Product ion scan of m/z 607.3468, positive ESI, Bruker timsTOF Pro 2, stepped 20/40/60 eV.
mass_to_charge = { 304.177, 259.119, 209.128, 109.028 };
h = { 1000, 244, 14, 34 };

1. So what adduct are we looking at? [2M+H]+
2. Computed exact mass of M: 303.1695
3. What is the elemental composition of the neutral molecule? C15H21N5O2
4. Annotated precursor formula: C30H43N10O4+
5. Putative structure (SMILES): Cc1cocc1C(=O)N1Cc2nnc(C)n2CC1CN(C)C
